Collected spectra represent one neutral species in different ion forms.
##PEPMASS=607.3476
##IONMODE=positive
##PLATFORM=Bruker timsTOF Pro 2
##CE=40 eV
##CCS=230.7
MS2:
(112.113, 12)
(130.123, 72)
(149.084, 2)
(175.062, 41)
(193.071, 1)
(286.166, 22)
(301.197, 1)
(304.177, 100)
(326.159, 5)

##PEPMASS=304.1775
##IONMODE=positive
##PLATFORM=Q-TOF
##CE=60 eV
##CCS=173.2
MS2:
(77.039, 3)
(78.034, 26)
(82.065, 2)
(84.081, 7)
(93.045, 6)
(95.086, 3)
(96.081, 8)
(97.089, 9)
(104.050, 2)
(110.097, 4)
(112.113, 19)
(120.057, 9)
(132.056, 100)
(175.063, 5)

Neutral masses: 303.1702 from 607.3476 as [2M+H]+, 303.1702 from 304.1775 as [M+H]+.
- What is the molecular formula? C15H21N5O2
- Which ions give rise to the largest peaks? from the [M+H]+ precursor, 132.056 C7H6N3+, 120.057 C6H6N3+, 112.113 C7H14N+, 97.089 C6H11N+, 78.034 C5H4N+
- What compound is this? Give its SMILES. CC(C)(O)C1CCCN1C(=O)NCc1nnc2ccccn12
